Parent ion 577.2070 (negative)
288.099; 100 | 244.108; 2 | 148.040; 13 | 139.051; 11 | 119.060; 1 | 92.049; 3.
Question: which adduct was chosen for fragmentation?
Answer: [2M-H]-
Question: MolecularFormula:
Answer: C14H15N3O4
Question: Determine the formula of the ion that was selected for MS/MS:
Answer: C28H29N6O8-
Question: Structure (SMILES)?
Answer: Cc1noc(C)c1C(=O)NC(Cc1ccncc1)C(=O)O
Question: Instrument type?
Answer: Bruker timsTOF Pro 2
Question: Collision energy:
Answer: 20/40/60 eV combined
Question: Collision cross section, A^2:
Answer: 230.3
